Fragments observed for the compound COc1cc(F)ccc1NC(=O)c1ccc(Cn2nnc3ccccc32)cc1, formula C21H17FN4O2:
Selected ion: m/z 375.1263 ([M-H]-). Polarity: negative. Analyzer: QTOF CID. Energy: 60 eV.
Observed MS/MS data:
> (90.0354,11.3)
> (118.0414,100.0)
> (152.0157,61.1)
Collision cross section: 195.7
